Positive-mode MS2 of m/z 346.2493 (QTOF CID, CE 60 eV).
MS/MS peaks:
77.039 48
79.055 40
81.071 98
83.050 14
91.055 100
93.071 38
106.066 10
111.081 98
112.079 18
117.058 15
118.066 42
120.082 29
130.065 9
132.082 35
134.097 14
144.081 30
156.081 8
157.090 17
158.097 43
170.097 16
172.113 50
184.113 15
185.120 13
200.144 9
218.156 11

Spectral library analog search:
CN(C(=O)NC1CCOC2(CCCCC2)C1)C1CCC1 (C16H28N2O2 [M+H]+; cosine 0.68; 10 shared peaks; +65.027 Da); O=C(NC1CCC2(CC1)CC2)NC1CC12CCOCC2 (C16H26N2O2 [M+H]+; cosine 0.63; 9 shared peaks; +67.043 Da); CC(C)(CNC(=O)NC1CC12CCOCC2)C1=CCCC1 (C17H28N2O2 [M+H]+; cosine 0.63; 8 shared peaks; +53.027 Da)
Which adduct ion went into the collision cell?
[M+H]+
Empirical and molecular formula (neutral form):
C20H31N3O2
Main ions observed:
172.113 C12H14N+, 111.081 C7H11O+, 91.055 C7H7+, 81.071 C6H9+, 77.039 C6H5+
List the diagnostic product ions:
91.055 = benzyl/tropylium, 77.039 = phenyl
Give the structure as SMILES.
CC1(CNc2ccccc2CN2CCCC(C(N)=O)C2)CCOCC1
